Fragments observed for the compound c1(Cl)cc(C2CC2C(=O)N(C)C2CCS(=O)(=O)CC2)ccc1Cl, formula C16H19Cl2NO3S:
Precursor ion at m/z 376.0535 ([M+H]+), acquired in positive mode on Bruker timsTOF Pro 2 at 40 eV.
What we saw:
(115.0545 4)  (149.0155 9)  (150.0230 7)  (164.0743 4)  (177.0109 5)  (178.0183 100)  (184.9921 4)  (212.9873 4).
CCS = 192.4
